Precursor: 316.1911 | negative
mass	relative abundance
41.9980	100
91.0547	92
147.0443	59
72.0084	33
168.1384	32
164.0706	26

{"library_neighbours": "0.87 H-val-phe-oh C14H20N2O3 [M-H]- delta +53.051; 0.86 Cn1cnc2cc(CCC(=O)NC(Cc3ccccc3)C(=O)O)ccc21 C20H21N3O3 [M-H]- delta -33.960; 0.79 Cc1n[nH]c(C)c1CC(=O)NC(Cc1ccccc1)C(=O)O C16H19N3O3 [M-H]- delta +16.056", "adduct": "[M-H]-", "candidate_formulas": "C19H27NO3 (-2.3 ppm), C12H24FN7O2 (+2.6 ppm), C12H27N7OS (-4.4 ppm); 8 CHNOPSFCl formulas within 5 ppm", "formula": "C19H27NO3", "class": "Amino acids, peptides, and analogues", "smiles": "CC(C)C1CCC(C(=O)NC(Cc2ccccc2)C(=O)O)CC1", "name": "nateglinide", "instrument": "Orbitrap ID-X", "collision_energy": "NCE 60"}
